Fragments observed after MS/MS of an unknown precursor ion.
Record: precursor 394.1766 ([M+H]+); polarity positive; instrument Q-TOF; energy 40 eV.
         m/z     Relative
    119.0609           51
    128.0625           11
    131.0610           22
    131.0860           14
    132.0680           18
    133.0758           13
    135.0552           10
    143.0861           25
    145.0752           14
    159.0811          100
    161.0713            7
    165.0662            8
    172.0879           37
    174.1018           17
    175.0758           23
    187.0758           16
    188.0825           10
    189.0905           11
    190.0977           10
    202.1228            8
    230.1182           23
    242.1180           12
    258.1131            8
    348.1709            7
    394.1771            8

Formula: C22H23N3O4
Smiles: Cc1ccc2c(CN3CCN(c4ccccc4[N+](=O)[O-])CC3)cc(=O)oc2c1C
